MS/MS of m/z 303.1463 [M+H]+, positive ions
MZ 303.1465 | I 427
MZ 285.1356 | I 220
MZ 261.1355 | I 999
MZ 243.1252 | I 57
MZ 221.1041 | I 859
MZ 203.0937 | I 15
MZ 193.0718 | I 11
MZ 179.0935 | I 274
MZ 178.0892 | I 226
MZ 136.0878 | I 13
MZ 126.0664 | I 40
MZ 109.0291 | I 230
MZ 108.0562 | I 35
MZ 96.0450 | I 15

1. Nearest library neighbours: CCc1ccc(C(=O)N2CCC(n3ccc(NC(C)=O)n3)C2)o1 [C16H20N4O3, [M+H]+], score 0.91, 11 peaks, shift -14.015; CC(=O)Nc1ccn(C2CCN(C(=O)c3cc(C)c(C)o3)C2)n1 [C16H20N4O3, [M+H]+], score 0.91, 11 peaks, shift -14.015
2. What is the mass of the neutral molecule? 302.1379
3. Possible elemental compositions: C15H18N4O3 (+3.8 ppm), C12H22ClF3N2O (+5.8 ppm), C10H24F2N4S2 (-6.7 ppm), C9H19N8O2P (+7.2 ppm); 32 CHNOPSFCl formulas within 10 ppm
4. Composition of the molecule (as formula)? C15H18N4O3
5. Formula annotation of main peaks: 285.1356 C15H17N4O2+, 261.1355 C13H17N4O2+, 221.1041 C10H13N4O2+, 179.0935 C8H11N4O+, 109.0291 C6H5O2+
6. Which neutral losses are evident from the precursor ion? H2O (water) to 285.1356; C2H2O (ketene) to 261.1355
7. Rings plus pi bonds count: 9
8. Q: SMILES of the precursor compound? CC(=O)Nc1ccn(C2CCN(C(=O)c3occc3C)C2)n1
9. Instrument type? Bruker timsTOF Pro 2
10. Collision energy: 20 eV
11. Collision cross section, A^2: 163.3
